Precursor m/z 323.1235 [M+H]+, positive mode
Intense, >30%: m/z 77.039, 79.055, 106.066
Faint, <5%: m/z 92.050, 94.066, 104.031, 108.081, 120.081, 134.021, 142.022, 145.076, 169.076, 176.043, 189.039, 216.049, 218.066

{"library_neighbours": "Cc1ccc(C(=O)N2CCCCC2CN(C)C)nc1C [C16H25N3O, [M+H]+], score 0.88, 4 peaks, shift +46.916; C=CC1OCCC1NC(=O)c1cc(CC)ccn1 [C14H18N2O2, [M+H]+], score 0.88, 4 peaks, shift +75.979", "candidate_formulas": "C18H23ClOS (+1.3 ppm), C14H13F3N6 (+2.6 ppm), C8H16ClFN10O (-5.9 ppm), C13H15FN6O3 (-8.5 ppm), C17H20FO3P (+8.7 ppm); 61 CHNOPSFCl formulas within 10 ppm", "formula": "C14H13F3N6", "smiles": "Cc1ccc(CN(C)c2cc(C(F)(F)F)nc3ncnn23)nc1", "instrument": "Bruker timsTOF Pro 2", "collision_energy": "60 eV", "ccs": "170.3"}
